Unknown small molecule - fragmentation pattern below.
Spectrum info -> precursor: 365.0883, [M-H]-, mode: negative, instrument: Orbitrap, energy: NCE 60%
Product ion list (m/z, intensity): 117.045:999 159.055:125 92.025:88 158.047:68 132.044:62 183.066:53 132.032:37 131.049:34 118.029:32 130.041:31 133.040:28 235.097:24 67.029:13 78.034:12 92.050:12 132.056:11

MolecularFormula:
C18H14N4O5
Which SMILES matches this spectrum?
O=C(O)c1cccc(Nc2nccc(Nc3ccc(O)c(C(=O)O)c3)n2)c1
